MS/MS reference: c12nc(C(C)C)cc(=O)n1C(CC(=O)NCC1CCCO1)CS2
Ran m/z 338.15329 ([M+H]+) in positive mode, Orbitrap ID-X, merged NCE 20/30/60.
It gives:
mz = np.array([67.05411, 84.04427, 85.06466, 150.09130, 168.10204, 209.07449, 237.06947, 338.15297])
rel = np.array([8, 28, 14, 19, 53, 24, 100, 24])
annotation = ["C5H7+", "C4H6NO+", "C5H9O+", "C9H12NO+", "C9H14NO2+", "C10H13N2OS+", "C11H13N2O2S+", "C16H24N3O3S+"]
